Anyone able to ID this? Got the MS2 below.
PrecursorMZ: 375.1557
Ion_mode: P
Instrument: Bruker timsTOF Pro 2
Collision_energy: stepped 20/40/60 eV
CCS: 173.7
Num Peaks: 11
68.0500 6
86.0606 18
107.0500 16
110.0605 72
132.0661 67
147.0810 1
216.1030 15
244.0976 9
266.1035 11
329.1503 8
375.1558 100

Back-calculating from [M+H]+, 375.1557 - 1.0073 yields a neutral mass of 374.1484 Da.
10 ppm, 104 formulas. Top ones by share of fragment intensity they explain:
C12H22N8O4S -0.1 ppm, 100%
C16H23FN2O7 -1.4 ppm, 90%
C10H24FN6O6P +1.4 ppm, 92%
C19H22N2O6 +1.7 ppm, 100%
C17H24F2N2O3S +2.3 ppm, 100%
Tie-break: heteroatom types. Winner C19H22N2O6 (+1.7 ppm, RDBE 10); runner-up C12H22N8O4S needs more element kinds.
Fragments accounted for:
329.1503 C18H21N2O4+, loss of formic acid (or H2O + CO) (CH2O2)
266.1035 C13H16NO5+, loss of C6H7NO
244.0976 C14H14NO3+, loss of C5H9NO3
216.1030 C13H14NO2+, loss of C6H9NO4
132.0661 C5H10NO3+, loss of C14H13NO3
110.0605 C6H8NO+, loss of C13H15NO5
107.0500 C7H7O+, loss of C12H16N2O5; hydroxybenzyl
86.0606 C4H8NO+, loss of C15H15NO5
68.0500 C4H6N+, loss of C15H17NO6
Fragmentation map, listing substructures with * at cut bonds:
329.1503 *C1CN(C(=O)Cc2ccc(OCc3c(C)noc3C)cc2)CCO1
266.1035 *Oc1ccc(CC(=O)N2CCOC(C(=O)O)C2)cc1
244.0976 *C(=O)Cc1ccc(OCc2c(C)noc2C)cc1
216.1030 *Cc1ccc(OCc2c(C)noc2C)cc1
Compound: 4-(2-{4-[(3,5-dimethyl-1,2-oxazol-4-yl)methoxy]phenyl}acetyl)morpholine-2-carboxylic acid. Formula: C19H22N2O6. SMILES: C(C(=O)N1CCOC(C(=O)O)C1)c1ccc(OCc2c(C)noc2C)cc1.
